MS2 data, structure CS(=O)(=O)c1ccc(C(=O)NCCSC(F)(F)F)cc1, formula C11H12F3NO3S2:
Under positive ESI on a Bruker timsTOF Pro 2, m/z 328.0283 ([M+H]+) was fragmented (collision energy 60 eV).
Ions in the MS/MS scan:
121.029(999)
93.034(763)
104.026(407)
92.026(264)
147.068(260)
68.995(184)
65.039(162)
76.031(145)
CCS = 173.1
